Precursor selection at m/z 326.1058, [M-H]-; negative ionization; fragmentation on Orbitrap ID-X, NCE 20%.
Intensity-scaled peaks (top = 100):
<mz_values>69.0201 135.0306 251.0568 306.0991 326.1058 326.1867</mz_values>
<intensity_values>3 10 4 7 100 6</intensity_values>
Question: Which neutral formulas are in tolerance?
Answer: C16H14FN5O2 (-0.2 ppm), C12H19F2NO7 (+0.4 ppm), C8H16ClF2N9O (-1.1 ppm), C10H19ClF5N3O (-1.8 ppm); 24 CHNOPSFCl formulas within 5 ppm
Question: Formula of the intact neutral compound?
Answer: C16H14FN5O2
Question: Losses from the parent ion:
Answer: FH (hydrogen fluoride) to 306.0991
Question: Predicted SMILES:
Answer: O=C(c1[nH]nc2nc[nH]c(=O)c12)N(Cc1ccccc1F)C1CC1
